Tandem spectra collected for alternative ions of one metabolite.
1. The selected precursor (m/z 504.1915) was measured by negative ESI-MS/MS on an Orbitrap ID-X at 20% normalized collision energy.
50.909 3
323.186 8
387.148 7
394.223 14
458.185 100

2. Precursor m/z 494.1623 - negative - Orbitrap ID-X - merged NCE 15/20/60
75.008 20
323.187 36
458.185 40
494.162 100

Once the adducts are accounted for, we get 459.1933 from 504.1915 as [M+HCOO]-, 459.1929 from 494.1623 as [M+Cl]-.
Question: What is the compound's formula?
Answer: C22H29N5O4S
Question: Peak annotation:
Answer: from the [M+HCOO]- precursor, 458.185 C22H28N5O4S-; 387.148 C19H23N4O3S-
Question: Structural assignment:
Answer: CCNC(=O)Nc1ccc(-c2nc(N3CCOCC3C)c3c(n2)C(C)(C)S(=O)(=O)C3)cc1
